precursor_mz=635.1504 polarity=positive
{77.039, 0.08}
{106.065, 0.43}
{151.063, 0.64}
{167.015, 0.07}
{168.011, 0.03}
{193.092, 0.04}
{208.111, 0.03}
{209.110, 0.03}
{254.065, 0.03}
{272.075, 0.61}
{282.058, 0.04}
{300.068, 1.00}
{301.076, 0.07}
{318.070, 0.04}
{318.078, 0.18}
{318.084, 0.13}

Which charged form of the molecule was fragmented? [2M+H]+. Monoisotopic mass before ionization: 317.0722. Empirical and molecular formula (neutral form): C16H15NO4S. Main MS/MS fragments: 318.078 C16H16NO4S+, 300.068 C16H14NO3S+, 272.075 C15H14NO2S+, 106.065 C7H8N+, 77.039 C6H5+. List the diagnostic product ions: 77.039 = phenyl. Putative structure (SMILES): c1cc(C=C)ccc1S(=O)(=O)Nc1cccc(CC(=O)O)c1. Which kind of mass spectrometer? Bruker timsTOF Pro 2. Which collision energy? 20/40/60 eV combined. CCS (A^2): 233.6.
